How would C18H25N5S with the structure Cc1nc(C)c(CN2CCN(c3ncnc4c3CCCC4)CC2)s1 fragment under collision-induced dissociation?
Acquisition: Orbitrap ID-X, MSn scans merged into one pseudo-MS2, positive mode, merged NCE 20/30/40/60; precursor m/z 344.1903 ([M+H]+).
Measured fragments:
219.1605 | 100 <C12H19N4+>; 126.0370 | 76 <C6H8NS+>; 344.1898 | 41 <C18H26N5S+>; 176.1182 | 37 <C10H14N3+>; 85.0105 | 36; 44.9793 | 36; 148.0868 | 19 <C8H10N3+>; 58.9949 | 10
